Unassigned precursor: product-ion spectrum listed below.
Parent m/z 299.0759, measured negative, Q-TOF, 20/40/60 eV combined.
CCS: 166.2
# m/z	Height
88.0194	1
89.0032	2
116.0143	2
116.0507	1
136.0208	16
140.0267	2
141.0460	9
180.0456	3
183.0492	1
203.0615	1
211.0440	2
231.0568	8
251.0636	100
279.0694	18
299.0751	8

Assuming [M-H]-, subtracting the adduct gives 299.0759 + 1.0073 = 300.0832 Da for the neutral.
We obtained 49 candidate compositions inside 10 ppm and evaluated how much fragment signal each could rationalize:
C12H11F3N4O2 -0.8 ppm, 98%
C7H12ClF3N8 +2.1 ppm, 99%
C15H10F2N4O +3.0 ppm, 100%
Assigned: C15H10F2N4O; ppm error +3.0; rings + double bonds 12.
Subformula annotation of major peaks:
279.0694 C15H8FN4O-, loss of hydrogen fluoride (FH)
136.0208 C7H3FNO-, loss of C8H6FN3
Solution: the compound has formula C15H10F2N4O and SMILES O=C(Nc1ccc(F)cc1F)c1cccc(-n2ccnn2)c1.
